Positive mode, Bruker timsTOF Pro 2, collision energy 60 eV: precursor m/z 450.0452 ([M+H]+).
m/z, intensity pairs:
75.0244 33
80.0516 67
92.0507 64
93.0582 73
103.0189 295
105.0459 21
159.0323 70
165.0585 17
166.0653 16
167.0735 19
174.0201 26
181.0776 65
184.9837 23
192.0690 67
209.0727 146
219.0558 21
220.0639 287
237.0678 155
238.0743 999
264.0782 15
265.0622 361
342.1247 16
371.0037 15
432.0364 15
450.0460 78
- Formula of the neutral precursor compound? C22H16BrN3O3
- Proposed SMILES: Cc1cc(NC(=O)c2ccc3c(c2)C(=O)N(Cc2ccncc2)C3=O)ccc1Br
